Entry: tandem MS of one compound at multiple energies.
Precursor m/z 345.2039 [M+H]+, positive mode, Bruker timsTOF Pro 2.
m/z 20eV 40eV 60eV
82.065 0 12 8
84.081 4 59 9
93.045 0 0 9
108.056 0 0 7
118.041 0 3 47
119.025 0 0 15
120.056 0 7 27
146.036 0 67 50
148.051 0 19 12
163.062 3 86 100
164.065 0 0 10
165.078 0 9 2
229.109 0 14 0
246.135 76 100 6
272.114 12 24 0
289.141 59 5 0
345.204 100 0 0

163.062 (C7H7N4O+) becomes the base peak at high energy, while 345.204 (C17H25N6O2+) holds that role at low energy.
Annotate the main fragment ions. 289.141 C13H17N6O2+; 272.114 C13H14N5O2+; 246.135 C12H16N5O+; 229.109 C12H13N4O+; 163.062 C7H7N4O+; 148.051 C7H6N3O+; 146.036 C7H4N3O+; 120.056 C6H6N3+. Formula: C17H24N6O2. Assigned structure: CC(C)(C)NC(=O)N1CCC(NC(=O)c2ccc3nncn3c2)CC1.
